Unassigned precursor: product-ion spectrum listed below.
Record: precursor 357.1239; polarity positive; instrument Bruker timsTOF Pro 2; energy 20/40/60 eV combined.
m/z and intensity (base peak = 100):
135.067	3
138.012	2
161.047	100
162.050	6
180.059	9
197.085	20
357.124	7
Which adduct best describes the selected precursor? [M+H]+. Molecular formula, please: C17H17ClN6O. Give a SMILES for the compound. O=C(Nc1nc2ccccn2n1)NC1CCN(c2cccc(Cl)c2)C1.
